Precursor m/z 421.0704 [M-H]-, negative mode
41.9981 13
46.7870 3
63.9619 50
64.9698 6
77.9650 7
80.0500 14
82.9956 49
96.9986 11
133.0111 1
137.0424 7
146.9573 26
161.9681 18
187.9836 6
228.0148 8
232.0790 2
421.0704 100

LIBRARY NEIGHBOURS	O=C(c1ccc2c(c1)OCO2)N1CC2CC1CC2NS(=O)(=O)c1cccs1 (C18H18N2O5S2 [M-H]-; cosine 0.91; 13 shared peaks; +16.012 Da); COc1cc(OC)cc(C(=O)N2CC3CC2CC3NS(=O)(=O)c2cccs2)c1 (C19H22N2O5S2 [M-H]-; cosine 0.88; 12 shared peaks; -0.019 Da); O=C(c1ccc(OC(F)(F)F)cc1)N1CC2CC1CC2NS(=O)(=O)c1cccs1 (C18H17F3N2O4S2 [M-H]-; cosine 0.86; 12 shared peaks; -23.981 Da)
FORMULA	C19H22N2O3S3
FRAGMENTS	161.9681 C4H4NO2S2-; 146.9573 C4H3O2S2-; 82.9956 C4H3S-; 80.0500 C5H6N-; 63.9619 O2S-
NAME	N-[2-(4,5,6,7-TETRAHYDRO-1-BENZOTHIOPHENE-2-CARBONYL)-2-AZABICYCLO[2.2.1]HEPTAN-5-YL]THIOPHENE-2-SULFONAMIDE
SMILES	O=C(c1cc2c(s1)CCCC2)N1CC2CC1CC2NS(=O)(=O)c1cccs1
INSTRUMENT	Orbitrap ID-X
COLLISION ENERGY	stepped or merged NCE 20/60
